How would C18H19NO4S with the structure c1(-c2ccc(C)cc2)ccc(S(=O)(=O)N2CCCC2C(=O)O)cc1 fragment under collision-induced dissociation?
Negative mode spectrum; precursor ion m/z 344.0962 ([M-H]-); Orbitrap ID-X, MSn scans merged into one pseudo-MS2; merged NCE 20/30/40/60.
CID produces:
ABUNDANT (> 30 %)	167.0864 [C13H11-]	183.0813	231.0482 [C13H11O2S-]
LESS ABUNDANT (5–30 %)	63.9623 [O2S-]	182.0735	344.0976
LOW ABUNDANCE (≤ 5 %)	93.0346	155.0865 [C12H11-]
